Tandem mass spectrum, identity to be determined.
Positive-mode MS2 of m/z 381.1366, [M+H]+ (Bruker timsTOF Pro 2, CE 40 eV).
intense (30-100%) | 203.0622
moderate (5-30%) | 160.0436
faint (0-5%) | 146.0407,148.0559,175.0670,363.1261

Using [M+H]+, the arithmetic 381.1366 - 1.0073 gives 380.1293 Da for M.
Elemental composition C20H17FN4O3 (+2.2 ppm, RDBE 14), picked from 134 formulas within 10 ppm.
Fragment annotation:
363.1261 C20H16FN4O2+, loss of water (H2O)
203.0622 C11H8FN2O+, loss of C9H10N2O2
160.0436 C9H5FN2+, loss of C11H13N2O3
Identified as Cc1cc(F)ccc1-n1ccc(C(=O)Nc2ccc3c(c2)NC(=O)C(C)O3)n1 (molecular formula C20H17FN4O3).
